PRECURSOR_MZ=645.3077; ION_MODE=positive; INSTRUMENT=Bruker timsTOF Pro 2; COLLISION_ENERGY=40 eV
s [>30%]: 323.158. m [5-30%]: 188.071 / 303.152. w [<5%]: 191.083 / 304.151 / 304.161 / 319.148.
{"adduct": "[2M+H]+", "neutral_mass": "322.1493", "formula": "C17H20F2N2O2", "smiles": "c1cc(C(=O)NCC2CCCC2(F)F)cc2c1N(C)C(=O)CC2"}
